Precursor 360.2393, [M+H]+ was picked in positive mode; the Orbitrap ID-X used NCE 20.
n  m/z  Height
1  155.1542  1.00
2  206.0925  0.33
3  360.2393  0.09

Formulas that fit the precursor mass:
C19H29N5O2 (-0.3 ppm), C10H31FN9O2P (-0.6 ppm), C11H31ClFN9O (-1.1 ppm), C17H34N3O3P (-4.9 ppm); 11 CHNOPSFCl formulas within 5 ppm
Deduce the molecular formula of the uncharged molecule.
C19H29N5O2
MS2 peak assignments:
206.0925 C10H12N3O2+, 155.1542 C9H19N2+
Contained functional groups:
tertiary amine; urea; pyridine; morpholine; pyrrolidine
Any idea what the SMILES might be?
CCN1CCC2CCC(C1)N2C(=O)Nc1ccc(N2CCOCC2)cn1
